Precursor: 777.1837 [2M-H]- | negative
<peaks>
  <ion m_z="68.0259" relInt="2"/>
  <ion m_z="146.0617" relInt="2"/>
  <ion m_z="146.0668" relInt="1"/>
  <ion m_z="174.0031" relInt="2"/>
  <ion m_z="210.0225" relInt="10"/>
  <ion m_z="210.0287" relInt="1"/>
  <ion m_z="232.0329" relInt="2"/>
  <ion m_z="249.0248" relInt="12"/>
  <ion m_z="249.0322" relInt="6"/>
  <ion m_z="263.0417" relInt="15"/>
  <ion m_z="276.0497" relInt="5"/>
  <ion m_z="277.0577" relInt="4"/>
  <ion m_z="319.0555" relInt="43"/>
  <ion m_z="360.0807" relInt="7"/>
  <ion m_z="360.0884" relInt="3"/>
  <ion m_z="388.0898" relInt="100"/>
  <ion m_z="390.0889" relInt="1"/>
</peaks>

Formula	C17H16FN5O3S
Name	3-[(4-fluorophenyl)sulfamoyl]-N-[2-(1H-1,2,3-triazol-1-yl)ethyl]benzamide
Smiles	n1nccn1CCNC(=O)c1cccc(S(=O)(=O)Nc2ccc(F)cc2)c1
Instrument	Bruker timsTOF Pro 2
Collision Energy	60 eV
Ccs	263.1
